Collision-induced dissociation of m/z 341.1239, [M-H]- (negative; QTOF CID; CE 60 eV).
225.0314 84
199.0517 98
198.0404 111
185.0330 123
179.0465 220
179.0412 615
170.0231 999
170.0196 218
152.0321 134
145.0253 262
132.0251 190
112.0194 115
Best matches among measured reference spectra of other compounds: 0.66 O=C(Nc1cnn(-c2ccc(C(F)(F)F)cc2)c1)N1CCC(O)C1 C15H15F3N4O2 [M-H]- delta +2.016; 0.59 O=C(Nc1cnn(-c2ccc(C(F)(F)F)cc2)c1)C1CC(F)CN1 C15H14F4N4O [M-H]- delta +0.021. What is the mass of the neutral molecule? 342.1304. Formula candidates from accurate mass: C15H17F3N4O2 (+2.4 ppm), C12H24ClFN4O2S (+5.6 ppm), C18H14N8 (-8.7 ppm); 67 CHNOPSFCl formulas within 10 ppm. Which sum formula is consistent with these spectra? C15H17F3N4O2. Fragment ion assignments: 145.0253 C7H4F3-. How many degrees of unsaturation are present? 8. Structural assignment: CC(CO)N(C)C(=O)Nc1cnn(-c2ccc(C(F)(F)F)cc2)c1.
